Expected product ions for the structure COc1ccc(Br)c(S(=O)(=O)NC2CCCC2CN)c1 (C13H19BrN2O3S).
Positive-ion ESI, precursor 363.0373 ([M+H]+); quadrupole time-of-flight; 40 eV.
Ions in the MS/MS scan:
**big peaks, over 30%** 81.0705, 184.9604
**mid-size peaks, 5 to 30%** 79.0550, 98.0973, 154.9493, 169.9369, 248.9207
